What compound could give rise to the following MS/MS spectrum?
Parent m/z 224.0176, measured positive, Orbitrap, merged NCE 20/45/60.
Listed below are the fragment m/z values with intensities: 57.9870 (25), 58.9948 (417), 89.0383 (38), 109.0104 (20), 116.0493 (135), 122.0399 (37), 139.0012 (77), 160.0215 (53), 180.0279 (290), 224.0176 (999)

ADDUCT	[M+H]+
FORMULA	C10H6FNO2S
SMILES	O=C(O)c1cnc(-c2ccccc2F)s1
NAME	2-(2-fluorophenyl)-1,3-thiazole-5-carboxylic acid
